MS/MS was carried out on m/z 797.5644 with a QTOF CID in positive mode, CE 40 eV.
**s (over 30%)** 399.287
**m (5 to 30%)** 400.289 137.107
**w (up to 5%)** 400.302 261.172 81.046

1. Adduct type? [2M+H]+
2. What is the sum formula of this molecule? C22H34N6O
3. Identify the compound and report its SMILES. Cc1c(C(=O)N2CCN(Cc3cnn(C(C)(C)C)c3)CC2)cnn1C1CCCC1
